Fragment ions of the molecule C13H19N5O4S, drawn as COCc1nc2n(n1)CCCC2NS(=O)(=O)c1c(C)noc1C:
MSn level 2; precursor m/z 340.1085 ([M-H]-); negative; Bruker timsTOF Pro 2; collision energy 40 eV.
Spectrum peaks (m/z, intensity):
{"peaks": [[112.052, 100], [138.068, 44], [96.046, 18], [80.026, 15], [160.008, 7], [63.963, 6], [64.971, 4], [181.110, 3], [175.017, 3], [106.040, 3], [179.093, 3], [245.072, 3]]}
Collision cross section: 174.3
